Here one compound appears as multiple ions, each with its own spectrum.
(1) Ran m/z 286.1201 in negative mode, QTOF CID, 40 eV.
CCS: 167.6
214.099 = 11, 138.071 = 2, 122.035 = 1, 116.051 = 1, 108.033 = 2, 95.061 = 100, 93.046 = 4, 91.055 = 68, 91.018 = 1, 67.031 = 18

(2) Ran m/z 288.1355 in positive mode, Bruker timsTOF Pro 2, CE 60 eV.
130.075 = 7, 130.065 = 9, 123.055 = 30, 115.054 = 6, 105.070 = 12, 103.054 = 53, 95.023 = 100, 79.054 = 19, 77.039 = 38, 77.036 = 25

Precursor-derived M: 287.1274 from 286.1201 as [M-H]-; 287.1282 from 288.1355 as [M+H]+.
- Neutral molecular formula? C15H17N3O3
- Formula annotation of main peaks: from the [M-H]- precursor, 214.099 C12H12N3O-, 95.061 C5H7N2-, 93.046 C5H5N2-, 91.055 C7H7-, 67.031 C3H3N2-
- Report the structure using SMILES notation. CCn1cc(C(=O)NCCc2cccc(C(=O)O)c2)cn1
